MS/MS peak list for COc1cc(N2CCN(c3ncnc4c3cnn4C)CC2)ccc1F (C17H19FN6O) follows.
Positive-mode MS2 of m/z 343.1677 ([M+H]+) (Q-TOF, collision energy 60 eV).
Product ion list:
108.056 11
123.067 11
124.056 10 C7H7FN+
125.040 10 C7H6FO+
133.052 100
135.048 10 C8H6FN+
135.066 20 C6H7N4+
136.056 28 C8H7FN+
137.063 18 C8H8FN+
138.036 16 C7H5FNO+
149.083 36
150.079 10
152.051 11 C8H7FNO+
153.059 13
162.078 78 C7H8N5+
174.078 18 C8H8N5+
176.094 61
202.110 19
CCS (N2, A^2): 185.3
